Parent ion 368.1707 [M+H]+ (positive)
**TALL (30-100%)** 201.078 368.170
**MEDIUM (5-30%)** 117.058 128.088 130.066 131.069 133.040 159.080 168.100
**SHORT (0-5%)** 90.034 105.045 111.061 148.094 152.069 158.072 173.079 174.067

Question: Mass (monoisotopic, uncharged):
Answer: 367.1620
Question: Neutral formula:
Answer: C17H20F3N5O
Question: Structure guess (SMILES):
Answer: CC1(C)C(C(F)(F)F)CCN1C(=O)NCc1ccnc(-n2cccn2)c1
Question: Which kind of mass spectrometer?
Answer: Bruker timsTOF Pro 2
Question: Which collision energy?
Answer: stepped 20/40/60 eV
